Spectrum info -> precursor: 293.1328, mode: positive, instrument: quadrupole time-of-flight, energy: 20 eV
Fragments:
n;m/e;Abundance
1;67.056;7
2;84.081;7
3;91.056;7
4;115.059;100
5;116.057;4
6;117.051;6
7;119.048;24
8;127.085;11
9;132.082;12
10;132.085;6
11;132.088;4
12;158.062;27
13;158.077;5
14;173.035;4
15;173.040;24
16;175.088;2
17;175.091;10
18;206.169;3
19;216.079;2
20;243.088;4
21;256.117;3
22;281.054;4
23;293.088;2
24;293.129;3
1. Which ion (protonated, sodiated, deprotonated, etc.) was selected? [M+H]+
2. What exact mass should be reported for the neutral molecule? 292.1245
3. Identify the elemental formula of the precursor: C15H21N2O2S+
4. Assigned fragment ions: 175.091 C7H15N2OS+, 119.048 C8H7O+, 115.059 C6H11S+, 84.081 C5H10N+, 67.056 C5H7+
5. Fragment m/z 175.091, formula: C7H15N2OS+
6. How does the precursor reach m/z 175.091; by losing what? C8H6O
7. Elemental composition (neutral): C15H20N2O2S
8. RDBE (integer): 7
9. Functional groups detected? urea; thioether; benzene ring
10. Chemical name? 1-(2,3-dihydro-1-benzofuran-3-yl)-3-[2-(methylsulfanyl)cyclopentyl]urea
11. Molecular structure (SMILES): CSC1CCCC1NC(=O)NC1COc2ccccc21
